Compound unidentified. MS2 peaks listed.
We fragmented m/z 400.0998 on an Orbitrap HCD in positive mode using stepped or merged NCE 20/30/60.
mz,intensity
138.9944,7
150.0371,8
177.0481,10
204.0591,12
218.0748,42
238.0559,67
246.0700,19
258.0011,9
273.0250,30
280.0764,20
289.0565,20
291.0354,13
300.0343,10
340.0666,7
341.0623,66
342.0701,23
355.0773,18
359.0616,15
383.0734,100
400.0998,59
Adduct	[M+H]+
Neutral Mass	399.0921
Precursor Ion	C19H19ClN5OS+
Fragments	383.0734 C19H16ClN4OS+, 341.0623 C17H14ClN4S+, 218.0748 C11H12N3S+
Neutral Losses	H3N (ammonia) to 383.0734
Formula	C19H18ClN5OS
Rdbe	13
Class	Organoheterocyclic compounds / Thienodiazepines
Groups	amide; benzene ring; thiophene; aryl chloride
Smiles	Cc1sc2c(c1C)C(c1ccc(Cl)cc1)=NC(CC(N)=O)c1nnc(C)n1-2
